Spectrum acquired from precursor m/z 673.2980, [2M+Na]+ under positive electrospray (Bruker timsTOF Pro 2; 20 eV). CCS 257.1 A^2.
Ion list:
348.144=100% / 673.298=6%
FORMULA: C17H19N5O2
FRAGMENTS: 348.144 C17H19N5NaO2+
